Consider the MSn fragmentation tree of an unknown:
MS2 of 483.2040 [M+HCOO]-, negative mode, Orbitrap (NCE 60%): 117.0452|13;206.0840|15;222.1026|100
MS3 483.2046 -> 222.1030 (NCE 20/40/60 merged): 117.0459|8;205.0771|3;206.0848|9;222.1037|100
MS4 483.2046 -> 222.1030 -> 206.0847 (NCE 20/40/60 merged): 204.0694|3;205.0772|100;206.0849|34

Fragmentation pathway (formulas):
C28H27N4O4- -(C14H15NO4)-> C14H12N3- -(H2N)-> C14H10N2-
Molecular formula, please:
C27H26N4O2
Give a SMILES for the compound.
COCCn1cc(CC(=O)NC(c2ccccc2)c2nc3ccccc3[nH]2)c2ccccc21
